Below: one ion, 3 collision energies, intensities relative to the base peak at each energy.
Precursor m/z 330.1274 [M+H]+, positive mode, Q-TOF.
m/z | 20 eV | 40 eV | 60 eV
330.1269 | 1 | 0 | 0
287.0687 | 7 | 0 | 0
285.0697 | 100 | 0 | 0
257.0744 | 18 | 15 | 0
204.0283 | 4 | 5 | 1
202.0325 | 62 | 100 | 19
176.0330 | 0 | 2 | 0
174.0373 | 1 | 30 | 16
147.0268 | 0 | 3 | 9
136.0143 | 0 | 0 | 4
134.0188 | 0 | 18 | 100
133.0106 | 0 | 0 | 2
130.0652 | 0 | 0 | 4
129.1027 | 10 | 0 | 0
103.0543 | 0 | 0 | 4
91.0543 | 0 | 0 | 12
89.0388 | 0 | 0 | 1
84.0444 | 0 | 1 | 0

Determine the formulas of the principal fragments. 285.0697 C15H13N2O2S+, 257.0744 C14H13N2OS+, 202.0325 C11H8NOS+, 174.0373 C10H8NS+, 129.1027 C6H13N2O+. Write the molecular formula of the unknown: C17H19N3O2S. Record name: N,N-dimethyl-1-[2-(4-phenyl-1,3-thiazol-2-yl)acetamido]cyclopropane-1-carboxamide. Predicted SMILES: CN(C)C(=O)C1(NC(=O)Cc2nc(-c3ccccc3)cs2)CC1.
